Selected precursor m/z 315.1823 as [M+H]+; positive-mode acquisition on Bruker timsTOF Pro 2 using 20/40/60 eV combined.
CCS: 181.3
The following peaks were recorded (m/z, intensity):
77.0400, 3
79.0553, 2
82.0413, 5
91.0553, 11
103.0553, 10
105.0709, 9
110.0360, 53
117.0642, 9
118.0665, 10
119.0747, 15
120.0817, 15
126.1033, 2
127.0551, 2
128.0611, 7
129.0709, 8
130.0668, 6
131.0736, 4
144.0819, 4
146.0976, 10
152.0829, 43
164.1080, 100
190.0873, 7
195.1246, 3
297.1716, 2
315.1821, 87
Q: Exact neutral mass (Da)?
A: 314.1743
Q: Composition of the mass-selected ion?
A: C17H23N4O2+
Q: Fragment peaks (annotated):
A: 164.1080 C10H14NO+, 152.0829 C7H10N3O+, 110.0360 C4H4N3O+
Q: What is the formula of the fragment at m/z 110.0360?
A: C4H4N3O+
Q: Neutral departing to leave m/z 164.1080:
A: C7H9N3O
Q: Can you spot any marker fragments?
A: 91.0553 = benzyl/tropylium
Q: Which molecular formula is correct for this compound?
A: C17H22N4O2
Q: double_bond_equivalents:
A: 9
Q: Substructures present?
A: urea, benzene ring, morpholine, pyrazole
Q: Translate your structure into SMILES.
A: CC(C)n1ccc(NC(=O)N2CCOC(c3ccccc3)C2)n1
